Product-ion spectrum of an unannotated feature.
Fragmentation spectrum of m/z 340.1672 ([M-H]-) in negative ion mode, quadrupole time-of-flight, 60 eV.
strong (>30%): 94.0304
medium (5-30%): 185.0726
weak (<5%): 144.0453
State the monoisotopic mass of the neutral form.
341.1739
Deduce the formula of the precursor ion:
C19H22N3O3-
Annotate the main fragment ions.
185.0726 C11H9N2O-, 94.0304 C5H4NO-
State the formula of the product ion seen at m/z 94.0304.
C5H4NO-
Which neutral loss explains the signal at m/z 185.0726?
C8H13NO2
What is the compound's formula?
C19H23N3O3
Compute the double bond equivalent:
10
Structural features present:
amide, benzene ring, pyridine
Give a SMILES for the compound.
CC(C)(C)CC(=O)NCC(=O)Nc1cccc(Oc2ccncc2)c1
